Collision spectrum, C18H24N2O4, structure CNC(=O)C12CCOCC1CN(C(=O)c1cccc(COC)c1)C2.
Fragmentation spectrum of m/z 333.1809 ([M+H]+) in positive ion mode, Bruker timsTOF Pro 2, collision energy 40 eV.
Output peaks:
ions <- data.frame(mz = c(149.0607, 89.0390, 121.0655, 119.0499, 91.0553, 126.0919, 152.1074, 77.0386, 208.0969, 165.1023, 108.0809),
  intensity = c(100, 26, 25, 23, 13, 3, 3, 3, 3, 3, 2),
  ion = c("C9H9O2+", "C7H5+", "C8H9O+", "C8H7O+", "C7H7+", "C7H12NO+", "C9H14NO+", "C6H5+", NA, "C9H13N2O+", "C7H10N+"))
CCS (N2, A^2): 181.0
